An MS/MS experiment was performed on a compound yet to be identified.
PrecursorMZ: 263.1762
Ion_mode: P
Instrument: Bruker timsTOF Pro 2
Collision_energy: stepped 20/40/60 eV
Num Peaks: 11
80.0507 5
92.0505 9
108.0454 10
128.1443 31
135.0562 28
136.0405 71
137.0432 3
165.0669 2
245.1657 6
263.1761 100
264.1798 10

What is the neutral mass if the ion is [M+H]+? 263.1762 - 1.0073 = 262.1689 Da.
We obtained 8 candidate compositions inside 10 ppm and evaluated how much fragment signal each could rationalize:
C8H22N8S +0.4 ppm, 62%
C15H22N2O2 +3.0 ppm, 93%
C10H23ClN6 +6.3 ppm, 81%
Assigning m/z 245.1657 as C15H21N2O+ works for C15H22N2O2; the same peak has no subformula in C10H23ClN6.
Fragment-based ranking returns C15H22N2O2; error = +3.0 ppm, RDBE = 6.
My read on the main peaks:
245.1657 C15H21N2O+, loss of water (H2O)
136.0405 C7H6NO2+, loss of C8H17N
135.0562 C7H7N2O+, loss of C8H16O
128.1443 C8H18N+, loss of C7H5NO2
108.0454 C6H6NO+, loss of C9H17NO
92.0505 C6H6N+, loss of C9H17NO2
80.0507 C5H6N+, loss of C10H17NO2
Assign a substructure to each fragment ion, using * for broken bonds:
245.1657 *c1c(C)cncc1C(=O)N1CCCCCC1CC
136.0405 *C(=O)c1cncc(C)c1O
128.1443 *N1CCCCCC1CC
108.0454 *c1cncc(C)c1O
Correct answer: CCC1CCCCCN1C(=O)c1cncc(C)c1O with formula C15H22N2O2
